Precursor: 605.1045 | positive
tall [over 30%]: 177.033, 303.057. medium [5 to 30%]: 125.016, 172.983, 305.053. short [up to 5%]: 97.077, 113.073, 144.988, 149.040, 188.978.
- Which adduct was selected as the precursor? [2M+H]+
- Calc. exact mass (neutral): 302.0492
- Which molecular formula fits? C12H15ClN2O3S
- Assign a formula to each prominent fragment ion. 303.057 C12H16ClN2O3S+, 125.016 C7H6Cl+, 97.077 C5H9N2+
- Total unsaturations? 6
- Groups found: lactam, sulfonamide, benzene ring, aryl chloride
- Give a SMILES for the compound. Cc1cccc(Cl)c1S(=O)(=O)NC1CCCNC1=O
- Instrument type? Bruker timsTOF Pro 2
- Collision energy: stepped 20/40/60 eV
- CCS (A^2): 224.3
